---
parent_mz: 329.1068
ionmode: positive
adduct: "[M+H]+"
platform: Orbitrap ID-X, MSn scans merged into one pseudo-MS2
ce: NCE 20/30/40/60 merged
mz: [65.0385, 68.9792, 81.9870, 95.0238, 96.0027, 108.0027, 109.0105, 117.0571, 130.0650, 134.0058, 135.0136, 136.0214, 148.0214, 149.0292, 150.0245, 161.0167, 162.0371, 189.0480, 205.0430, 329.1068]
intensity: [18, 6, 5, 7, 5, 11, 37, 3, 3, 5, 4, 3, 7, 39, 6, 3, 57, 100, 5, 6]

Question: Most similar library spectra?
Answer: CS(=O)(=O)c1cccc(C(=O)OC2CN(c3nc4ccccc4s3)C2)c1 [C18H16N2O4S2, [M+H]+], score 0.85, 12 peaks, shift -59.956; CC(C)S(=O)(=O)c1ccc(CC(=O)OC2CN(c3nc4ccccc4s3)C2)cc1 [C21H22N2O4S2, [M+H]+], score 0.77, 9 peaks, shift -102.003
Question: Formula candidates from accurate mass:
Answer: C16H16N4O2S (+0.4 ppm), C11H11F3N8O (-3.9 ppm), C11H16F4N4OS (+4.4 ppm), C9H19ClFN6O2P (+4.7 ppm); 32 CHNOPSFCl formulas within 5 ppm
Question: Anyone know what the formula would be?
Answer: C16H16N4O2S
Question: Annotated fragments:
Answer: 189.0480 C10H9N2S+, 162.0371 C9H8NS+, 148.0214 C8H6NS+
Question: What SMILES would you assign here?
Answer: CCn1nccc1C(=O)OC1CN(c2nc3ccccc3s2)C1
